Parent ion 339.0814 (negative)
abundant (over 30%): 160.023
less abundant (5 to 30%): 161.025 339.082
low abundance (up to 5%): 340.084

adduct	[M-H]-
neutral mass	340.0882
candidate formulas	C18H16N2O3S (+1.5 ppm), C14H16N2O8 (-5.8 ppm), C14H18ClN4O2P (+9.1 ppm); 98 CHNOPSFCl formulas within 10 ppm
formula	C18H16N2O3S
smiles	COc1cc(NC(=O)c2cnc(-c3ccccc3)s2)cc(OC)c1
name	N-(3,5-dimethoxyphenyl)-2-phenyl-1,3-thiazole-5-carboxamide
instrument	Bruker timsTOF Pro 2
collision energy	20 eV
ccs	187.9
